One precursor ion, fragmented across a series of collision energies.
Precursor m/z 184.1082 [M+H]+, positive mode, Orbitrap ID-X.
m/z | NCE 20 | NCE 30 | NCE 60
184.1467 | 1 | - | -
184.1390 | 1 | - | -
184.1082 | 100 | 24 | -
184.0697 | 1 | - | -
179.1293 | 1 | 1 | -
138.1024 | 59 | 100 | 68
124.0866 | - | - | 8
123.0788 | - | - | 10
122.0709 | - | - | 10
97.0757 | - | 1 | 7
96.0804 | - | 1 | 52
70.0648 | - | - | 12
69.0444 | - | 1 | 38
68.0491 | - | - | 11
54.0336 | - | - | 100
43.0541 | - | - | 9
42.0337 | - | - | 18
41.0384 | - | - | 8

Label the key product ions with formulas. 138.1024 C7H12N3+
Which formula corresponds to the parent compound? C8H13N3O2
Proposed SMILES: CC(C)c1nc(CC(=O)O)n(C)n1
